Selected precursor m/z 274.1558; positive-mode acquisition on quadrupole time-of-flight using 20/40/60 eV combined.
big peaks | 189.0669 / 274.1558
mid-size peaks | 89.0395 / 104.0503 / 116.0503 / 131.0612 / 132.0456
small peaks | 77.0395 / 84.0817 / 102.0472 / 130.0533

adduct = [M+H]+
formula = C15H19N3O2
smiles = OCc1nc(-c2cccc(CN3CCCCC3)c2)no1
